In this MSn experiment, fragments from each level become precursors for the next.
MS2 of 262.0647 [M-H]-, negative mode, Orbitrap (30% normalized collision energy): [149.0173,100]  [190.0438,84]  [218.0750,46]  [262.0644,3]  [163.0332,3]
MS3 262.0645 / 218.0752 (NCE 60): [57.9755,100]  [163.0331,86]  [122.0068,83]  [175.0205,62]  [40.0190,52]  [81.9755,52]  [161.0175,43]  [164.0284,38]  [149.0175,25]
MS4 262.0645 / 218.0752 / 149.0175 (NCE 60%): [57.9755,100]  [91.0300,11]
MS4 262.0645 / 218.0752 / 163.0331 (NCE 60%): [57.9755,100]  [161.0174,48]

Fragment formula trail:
C12H12N3O2S-, minus CO2 gives C11H12N3S-, minus C4H7N gives C7H5N2S-
C12H12N3O2S-, minus CO2 gives C11H12N3S-, minus C3H5N gives C8H7N2S-
Formula: C12H13N3O2S
Smiles: c1(C)cc2c(N3CCCC3C(=O)O)ncnc2s1
